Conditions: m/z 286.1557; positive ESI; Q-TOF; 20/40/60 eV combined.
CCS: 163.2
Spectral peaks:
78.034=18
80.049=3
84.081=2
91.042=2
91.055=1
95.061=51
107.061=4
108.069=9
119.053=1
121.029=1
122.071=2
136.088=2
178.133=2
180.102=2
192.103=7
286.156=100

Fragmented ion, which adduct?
[M+H]+
Which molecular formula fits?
C16H19N3O2
Top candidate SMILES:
CN(Cc1ccnc(N)c1)CC1COc2ccccc2O1
